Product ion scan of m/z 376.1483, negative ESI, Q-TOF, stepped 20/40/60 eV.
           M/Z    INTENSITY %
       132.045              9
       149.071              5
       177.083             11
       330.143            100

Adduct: [M+HCOO]-
Candidate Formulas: C18H19F2N3O (+1.4 ppm), C11H24F2N3O4P (+8.6 ppm), C15H23F2N3OS (-8.7 ppm); 42 CHNOPSFCl formulas within 10 ppm
Formula: C18H19F2N3O
Fragments: 330.143 C18H18F2N3O-, 177.083 C10H10FN2-, 149.071 C8H9N2O-, 132.045 C8H6NO-
Smiles: O=C(CCc1cccnc1)NC1CCN(c2ccc(F)cc2F)C1
